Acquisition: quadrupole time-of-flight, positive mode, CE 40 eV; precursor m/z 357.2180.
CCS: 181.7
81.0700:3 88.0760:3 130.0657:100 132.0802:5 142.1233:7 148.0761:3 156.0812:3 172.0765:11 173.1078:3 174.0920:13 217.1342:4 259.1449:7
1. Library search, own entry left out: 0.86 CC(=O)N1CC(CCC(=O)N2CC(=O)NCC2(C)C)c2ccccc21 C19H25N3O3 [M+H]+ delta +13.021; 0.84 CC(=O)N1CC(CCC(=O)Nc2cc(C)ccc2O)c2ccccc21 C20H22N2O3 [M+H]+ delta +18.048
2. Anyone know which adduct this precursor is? [M+H]+
3. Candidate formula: C21H28N2O3
4. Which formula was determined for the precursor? C21H29N2O3+
5. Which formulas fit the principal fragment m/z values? 259.1449 C15H19N2O2+, 217.1342 C13H17N2O+, 174.0920 C11H12NO+, 172.0765 C11H10NO+, 142.1233 C8H16NO+, 132.0802 C9H10N+, 130.0657 C9H8N+, 81.0700 C6H9+
6. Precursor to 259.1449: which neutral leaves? C6H10O
7. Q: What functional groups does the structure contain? amide, benzene ring, morpholine
8. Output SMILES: C1CCC2(C1)COCCN2C(=O)CCC1CN(C(C)=O)c2ccccc21
